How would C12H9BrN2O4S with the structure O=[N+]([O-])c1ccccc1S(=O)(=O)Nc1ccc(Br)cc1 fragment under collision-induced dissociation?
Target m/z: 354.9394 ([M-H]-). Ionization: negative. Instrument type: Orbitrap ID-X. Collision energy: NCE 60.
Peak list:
45.9930  11 (NO2-)
78.9184  100 (Br-)
168.9527  7 (C6H4BrN-)
169.9605  3 (C6H5BrN-)
243.9761  5
307.9383  7 (C12H7BrNO2S-)
